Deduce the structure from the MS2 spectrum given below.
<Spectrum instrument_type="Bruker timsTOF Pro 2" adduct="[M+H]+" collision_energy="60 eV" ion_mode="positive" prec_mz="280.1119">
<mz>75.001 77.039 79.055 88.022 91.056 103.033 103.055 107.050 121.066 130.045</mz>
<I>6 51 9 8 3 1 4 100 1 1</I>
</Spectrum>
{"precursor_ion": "C13H18N3O2S+", "fragments": "107.050 C7H7O+, 103.055 C8H7+, 79.055 C6H7+, 77.039 C6H5+", "formula": "C13H17N3O2S", "smiles": "CCc1nsc(NC(CO)Cc2ccc(O)cc2)n1", "name": "4-[(2S)-2-[(3-ethyl-1,2,4-thiadiazol-5-yl)amino]-3-hydroxypropyl]phenol"}
